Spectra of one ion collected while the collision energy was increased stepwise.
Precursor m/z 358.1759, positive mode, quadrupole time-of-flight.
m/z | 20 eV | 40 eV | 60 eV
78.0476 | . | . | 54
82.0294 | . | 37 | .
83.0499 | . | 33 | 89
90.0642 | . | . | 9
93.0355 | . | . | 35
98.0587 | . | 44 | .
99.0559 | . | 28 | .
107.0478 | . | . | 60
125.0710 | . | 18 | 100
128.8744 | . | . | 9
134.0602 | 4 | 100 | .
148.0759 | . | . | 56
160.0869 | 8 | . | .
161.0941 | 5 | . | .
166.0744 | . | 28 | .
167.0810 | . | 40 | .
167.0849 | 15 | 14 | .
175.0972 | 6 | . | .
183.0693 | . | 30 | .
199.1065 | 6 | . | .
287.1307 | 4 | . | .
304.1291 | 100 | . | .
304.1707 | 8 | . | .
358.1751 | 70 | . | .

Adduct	[M+NH4]+
Fragments	183.0693 C12H9NO+, 167.0810 C8H11N2O2+, 166.0744 C8H10N2O2+, 148.0759 C9H10NO+, 125.0710 C6H9N2O+, 98.0587 C5H8NO+, 93.0355 C6H5O+, 83.0499 C5H7O+
Formula	C19H20N2O4
Smiles	C1CN(C(=O)c2ccc(C)[nH]c2=O)CCC1(C(=O)O)c1ccccc1
